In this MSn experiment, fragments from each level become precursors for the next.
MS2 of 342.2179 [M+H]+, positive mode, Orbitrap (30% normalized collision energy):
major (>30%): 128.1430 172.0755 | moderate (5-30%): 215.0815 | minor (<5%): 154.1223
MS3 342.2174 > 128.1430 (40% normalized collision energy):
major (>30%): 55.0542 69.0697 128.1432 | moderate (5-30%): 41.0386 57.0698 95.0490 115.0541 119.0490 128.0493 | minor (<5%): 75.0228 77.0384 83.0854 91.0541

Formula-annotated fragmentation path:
C20H28N3O2+ -(C12H10N2O2)-> C8H18N+
Formula: C20H27N3O2
Smiles: CC(C)C1CCCN(C(=O)NCc2cc3ccccc3n(C)c2=O)C1
